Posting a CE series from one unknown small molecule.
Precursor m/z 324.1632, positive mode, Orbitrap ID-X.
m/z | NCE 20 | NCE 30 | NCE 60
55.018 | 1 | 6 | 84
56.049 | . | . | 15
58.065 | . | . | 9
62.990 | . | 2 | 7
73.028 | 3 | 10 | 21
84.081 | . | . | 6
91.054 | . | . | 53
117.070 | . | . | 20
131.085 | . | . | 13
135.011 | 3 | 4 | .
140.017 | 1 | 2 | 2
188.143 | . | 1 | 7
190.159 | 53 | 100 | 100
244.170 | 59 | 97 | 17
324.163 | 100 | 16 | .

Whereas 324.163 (C17H26NO3S+) is the most intense fragment under gentle conditions, 190.159 (C13H20N+) prevails under harsh ones.
{"adduct": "[M+H]+", "formula": "C17H25NO3S", "smiles": "CS(=O)(=O)CCC(=O)N1CCC(CCc2ccccc2)CC1"}
